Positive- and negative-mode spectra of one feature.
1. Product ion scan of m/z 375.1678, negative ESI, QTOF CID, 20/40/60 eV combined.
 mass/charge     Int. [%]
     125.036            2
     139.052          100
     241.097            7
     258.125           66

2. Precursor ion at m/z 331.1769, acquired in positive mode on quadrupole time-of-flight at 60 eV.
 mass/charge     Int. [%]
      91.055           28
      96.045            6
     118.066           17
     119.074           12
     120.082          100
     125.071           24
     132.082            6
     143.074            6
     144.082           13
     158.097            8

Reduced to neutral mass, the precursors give 330.1696 from 375.1678 as [M+HCOO]-, 330.1696 from 331.1769 as [M+H]+.
Question: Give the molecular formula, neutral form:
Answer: C17H22N4O3
Question: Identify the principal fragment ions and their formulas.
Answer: from the [M+HCOO]- precursor, 258.125 C14H16N3O2-, 241.097 C14H13N2O2-, 139.052 C6H7N2O2-
Question: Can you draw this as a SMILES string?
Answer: Cc1cccc(N(CCC(N)=O)Cc2cc(=O)n(C)c(=O)n2C)c1
